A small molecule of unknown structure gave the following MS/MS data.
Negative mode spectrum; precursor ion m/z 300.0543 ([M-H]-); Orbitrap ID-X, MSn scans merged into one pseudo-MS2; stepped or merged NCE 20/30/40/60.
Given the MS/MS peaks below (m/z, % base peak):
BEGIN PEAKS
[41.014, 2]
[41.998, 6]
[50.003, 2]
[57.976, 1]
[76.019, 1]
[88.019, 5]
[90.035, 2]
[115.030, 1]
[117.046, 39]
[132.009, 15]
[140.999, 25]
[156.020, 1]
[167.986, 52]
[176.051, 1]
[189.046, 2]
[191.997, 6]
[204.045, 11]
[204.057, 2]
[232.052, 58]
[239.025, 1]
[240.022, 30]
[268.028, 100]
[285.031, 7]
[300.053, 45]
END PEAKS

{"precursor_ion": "C15H11ClN3O2-", "fragments": "268.028 C14H7ClN3O-; 232.052 C14H6N3O-; 167.986 C7H3ClNO2-; 132.009 C7H2NO2-; 117.046 C7H5N2-", "formula": "C15H12ClN3O2", "groups": "amide, methoxy, benzene ring, pyrazole, aryl chloride", "smiles": "COc1ccc(Cl)cc1NC(=O)c1n[nH]c2ccccc12"}
